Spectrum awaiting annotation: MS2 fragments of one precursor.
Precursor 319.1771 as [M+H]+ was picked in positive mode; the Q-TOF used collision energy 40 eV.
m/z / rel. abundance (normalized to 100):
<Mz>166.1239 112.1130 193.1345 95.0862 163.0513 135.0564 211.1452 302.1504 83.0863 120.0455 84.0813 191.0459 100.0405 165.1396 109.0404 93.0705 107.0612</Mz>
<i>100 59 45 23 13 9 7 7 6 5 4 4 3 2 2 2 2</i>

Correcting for [M+H]+, the parent compound comes out at 319.1771 - 1.0073 = 318.1698 Da.
23 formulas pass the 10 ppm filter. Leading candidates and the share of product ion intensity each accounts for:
C16H22N4O3 +2.0 ppm, 98%
C11H23ClN8O +4.7 ppm, 94%
C10H23N8O2P +5.2 ppm, 96%
Tie-break: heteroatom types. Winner C16H22N4O3 (+2.0 ppm, RDBE 8); runner-up C10H23N8O2P needs more element kinds.
Assign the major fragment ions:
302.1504 C16H20N3O3+, loss of ammonia (H3N)
166.1239 C10H16NO+, loss of C6H7N3O2
163.0513 C8H7N2O2+, loss of C8H16N2O
135.0564 C7H7N2O+, loss of C9H16N2O2
112.1130 C7H14N+, loss of C9H9N3O3
95.0862 C7H11+, loss of C9H12N4O3
83.0863 C6H11+, loss of C10H12N4O3
So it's CC1CCCN(C(=O)CCc2nc(-c3ccoc3)no2)C1CN, which fits C16H22N4O3.
